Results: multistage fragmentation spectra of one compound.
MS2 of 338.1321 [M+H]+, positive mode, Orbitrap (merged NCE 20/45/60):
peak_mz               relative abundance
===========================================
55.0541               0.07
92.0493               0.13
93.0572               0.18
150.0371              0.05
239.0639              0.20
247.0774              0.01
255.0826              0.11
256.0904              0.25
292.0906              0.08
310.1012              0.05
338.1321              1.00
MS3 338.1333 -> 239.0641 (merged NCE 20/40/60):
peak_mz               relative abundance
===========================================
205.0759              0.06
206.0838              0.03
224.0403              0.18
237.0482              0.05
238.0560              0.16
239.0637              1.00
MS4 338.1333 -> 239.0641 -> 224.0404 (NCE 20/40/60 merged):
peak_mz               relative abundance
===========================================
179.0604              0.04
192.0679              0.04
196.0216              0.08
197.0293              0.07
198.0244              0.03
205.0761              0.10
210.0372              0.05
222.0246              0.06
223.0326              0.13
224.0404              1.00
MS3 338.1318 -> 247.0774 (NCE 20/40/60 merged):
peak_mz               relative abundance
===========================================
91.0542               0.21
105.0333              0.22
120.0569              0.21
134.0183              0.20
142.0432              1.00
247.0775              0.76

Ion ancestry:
C19H20N3OS+ -(C5H9NO)-> C14H11N2S+ -(CH3)-> C13H8N2S+
FORMULA: C19H19N3OS
SMILES: Cc1cccc2sc(N(Cc3cccnc3)C(=O)C3CCC3)nc12
